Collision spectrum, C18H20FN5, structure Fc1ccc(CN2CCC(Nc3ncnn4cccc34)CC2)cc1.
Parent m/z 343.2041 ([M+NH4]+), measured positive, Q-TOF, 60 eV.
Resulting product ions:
{"peakList": [[67.0428,23,"C4H5N+"],[80.0506,32,"C5H6N+"],[81.0346,45],[82.0662,1000,"C5H8N+"],[105.0710,37],[114.0921,178]]}
